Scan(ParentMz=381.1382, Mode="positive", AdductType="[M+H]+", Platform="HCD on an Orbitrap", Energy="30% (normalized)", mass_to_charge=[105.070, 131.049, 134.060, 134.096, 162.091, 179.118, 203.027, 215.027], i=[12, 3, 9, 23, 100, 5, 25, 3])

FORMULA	C20H20N4O2S
SMILES	CN(C)C(=O)c1ccc(CNC(=O)c2ncsc2Nc2ccccc2)cc1
NAME	N-{[4-(dimethylcarbamoyl)phenyl]methyl}-5-(phenylamino)-1,3-thiazole-4-carboxamide
